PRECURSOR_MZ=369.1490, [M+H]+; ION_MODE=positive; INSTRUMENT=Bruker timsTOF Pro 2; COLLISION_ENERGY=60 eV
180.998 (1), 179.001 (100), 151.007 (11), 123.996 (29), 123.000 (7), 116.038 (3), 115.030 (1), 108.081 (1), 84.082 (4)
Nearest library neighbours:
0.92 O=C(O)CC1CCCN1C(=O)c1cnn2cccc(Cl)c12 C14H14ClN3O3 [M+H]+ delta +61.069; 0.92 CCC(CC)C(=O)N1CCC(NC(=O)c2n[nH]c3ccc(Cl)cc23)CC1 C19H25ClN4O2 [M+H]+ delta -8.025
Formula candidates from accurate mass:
C20H21ClN4O (+3.6 ppm), C13H24N2O10 (-3.7 ppm), C15H18F6N4 (-5.0 ppm), C18H17FN6O2 (+5.5 ppm); 95 CHNOPSFCl formulas within 10 ppm
Formula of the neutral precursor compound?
C20H21ClN4O
Elemental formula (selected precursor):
C20H22ClN4O+
In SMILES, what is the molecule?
Cc1cccc(NC2CCN(C(=O)c3n[nH]c4ccc(Cl)cc34)CC2)c1
Give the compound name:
1-(5-chloro-1H-indazole-3-carbonyl)-N-(3-methylphenyl)piperidin-4-amine
